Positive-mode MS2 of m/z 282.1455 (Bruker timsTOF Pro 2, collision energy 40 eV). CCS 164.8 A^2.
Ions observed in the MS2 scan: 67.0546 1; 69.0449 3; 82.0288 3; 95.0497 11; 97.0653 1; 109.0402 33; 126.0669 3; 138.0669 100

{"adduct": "[M+H]+", "neutral_mass": "281.1376", "candidate_formulas": "C13H19N3O4 (+2.4 ppm), C13H20ClN5 (-8.9 ppm), C12H22F2NO2P (+9.3 ppm), C10H23N3O4S (-9.6 ppm); 17 CHNOPSFCl formulas within 10 ppm", "formula": "C13H19N3O4", "fragments": "138.0669 C6H8N3O+; 109.0402 C5H5N2O+; 95.0497 C6H7O+; 82.0288 C4H4NO+; 69.0449 C3H5N2+", "smiles": "COc1ccnc(NCC(C(=O)O)C2CCOCC2)n1"}
